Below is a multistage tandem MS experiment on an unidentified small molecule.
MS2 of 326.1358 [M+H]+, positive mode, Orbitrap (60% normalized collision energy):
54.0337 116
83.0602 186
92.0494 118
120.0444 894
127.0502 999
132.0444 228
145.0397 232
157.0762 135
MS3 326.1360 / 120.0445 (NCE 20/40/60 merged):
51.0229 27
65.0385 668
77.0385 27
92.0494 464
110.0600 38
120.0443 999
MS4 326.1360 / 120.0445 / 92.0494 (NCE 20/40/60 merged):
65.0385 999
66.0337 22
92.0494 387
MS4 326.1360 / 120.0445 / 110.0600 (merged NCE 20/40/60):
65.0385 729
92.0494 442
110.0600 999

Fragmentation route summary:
C15H16N7O2+, minus C8H10N6O gives C7H6NO+, minus CO gives C6H6N+
What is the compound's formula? C15H15N7O2. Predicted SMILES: Cn1ccnc1C(=O)c1ccc(NC(=O)CCn2cnnn2)cc1.
